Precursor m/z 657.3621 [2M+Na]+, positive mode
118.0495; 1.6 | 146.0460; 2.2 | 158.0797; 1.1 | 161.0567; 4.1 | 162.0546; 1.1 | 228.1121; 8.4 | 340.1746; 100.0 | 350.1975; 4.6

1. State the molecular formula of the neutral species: C16H23N5O2
2. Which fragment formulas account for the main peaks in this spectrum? 340.1746 C16H23N5NaO2+
3. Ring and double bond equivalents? 8
4. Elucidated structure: CCn1cc(OC2CCCC2NC(=O)c2n[nH]c(C)c2C)cn1
5. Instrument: Bruker timsTOF Pro 2
6. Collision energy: 60 eV
7. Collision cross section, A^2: 249.2
